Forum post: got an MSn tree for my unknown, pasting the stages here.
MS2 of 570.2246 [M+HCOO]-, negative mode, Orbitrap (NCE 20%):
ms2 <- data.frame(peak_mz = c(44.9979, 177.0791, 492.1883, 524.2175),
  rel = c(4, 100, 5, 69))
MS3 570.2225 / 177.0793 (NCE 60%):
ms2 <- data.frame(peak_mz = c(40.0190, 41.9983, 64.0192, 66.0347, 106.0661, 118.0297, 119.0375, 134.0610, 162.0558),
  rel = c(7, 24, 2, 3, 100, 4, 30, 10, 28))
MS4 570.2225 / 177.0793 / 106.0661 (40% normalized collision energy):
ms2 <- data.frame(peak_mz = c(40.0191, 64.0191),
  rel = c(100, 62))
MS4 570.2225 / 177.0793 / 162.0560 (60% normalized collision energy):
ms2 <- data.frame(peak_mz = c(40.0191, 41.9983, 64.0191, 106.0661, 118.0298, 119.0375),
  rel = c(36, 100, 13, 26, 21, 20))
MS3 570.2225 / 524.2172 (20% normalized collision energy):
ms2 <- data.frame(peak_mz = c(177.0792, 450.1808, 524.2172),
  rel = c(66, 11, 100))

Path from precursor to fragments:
C32H32N3O7-, minus C22H21N2O5 gives C10H11NO2-, minus C3H3O2 gives C7H8N-
C32H32N3O7-, minus C22H21N2O5 gives C10H11NO2-, minus CH3 gives C9H8NO2-
C32H32N3O7-, minus CH2O2 gives C31H30N3O5-
Question: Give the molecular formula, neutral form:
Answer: C31H31N3O5
Question: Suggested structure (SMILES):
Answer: COc1ccc(C2Nc3ccccc3C(=O)N2Cc2ccco2)cc1COc1c(C)cc(NC(C)=O)cc1C
